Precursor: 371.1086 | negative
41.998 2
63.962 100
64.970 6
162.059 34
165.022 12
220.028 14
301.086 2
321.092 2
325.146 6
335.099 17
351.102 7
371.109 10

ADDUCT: [M-H]-
NEUTRAL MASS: 372.1165
FORMULA: C16H19ClF2N4O2
FRAGMENTS: 351.102 C16H17ClFN4O2-; 220.028 C10H7ClN3O-; 165.022 C8H6ClN2-
GROUPS: alcohol; urea; benzene ring; piperidine; imidazole; aryl chloride
SMILES: c12cccc(Cl)c1n(C)c(CNC(=O)N1CCC(F)(F)C(CO)C1)n2
INSTRUMENT: Orbitrap ID-X, MSn scans merged into one pseudo-MS2
COLLISION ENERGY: NCE 20/30/40/60 merged
